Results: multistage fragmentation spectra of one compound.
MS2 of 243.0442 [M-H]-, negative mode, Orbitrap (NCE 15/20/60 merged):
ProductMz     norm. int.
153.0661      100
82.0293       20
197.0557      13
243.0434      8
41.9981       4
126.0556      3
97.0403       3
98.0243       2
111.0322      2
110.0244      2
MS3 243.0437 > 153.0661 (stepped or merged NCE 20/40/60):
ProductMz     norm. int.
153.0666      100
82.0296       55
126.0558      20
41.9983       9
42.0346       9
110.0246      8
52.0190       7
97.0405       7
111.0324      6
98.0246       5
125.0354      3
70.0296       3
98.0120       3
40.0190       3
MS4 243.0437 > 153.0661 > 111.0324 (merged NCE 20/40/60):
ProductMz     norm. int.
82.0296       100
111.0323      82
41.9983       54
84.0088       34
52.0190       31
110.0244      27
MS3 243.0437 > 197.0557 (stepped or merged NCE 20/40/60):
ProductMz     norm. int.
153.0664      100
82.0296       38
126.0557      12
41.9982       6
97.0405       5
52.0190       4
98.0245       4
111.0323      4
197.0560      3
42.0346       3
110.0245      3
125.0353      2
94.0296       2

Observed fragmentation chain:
C9H11N2O4S- -(C2H2O2S)-> C7H9N2O2- -(C2H4N)-> C5H5NO2-
C9H11N2O4S- -(CH2S)-> C8H9N2O4-
What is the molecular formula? C9H12N2O4S. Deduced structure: C(=O)(O)C1CSCN1C(=O)C1CCC(=O)N1. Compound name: Pidotimod.
